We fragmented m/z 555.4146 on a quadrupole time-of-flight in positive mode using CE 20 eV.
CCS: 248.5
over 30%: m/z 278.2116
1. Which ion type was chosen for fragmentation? [2M+H]+
2. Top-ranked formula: C17H27NO2
3. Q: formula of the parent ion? C34H55N2O4+
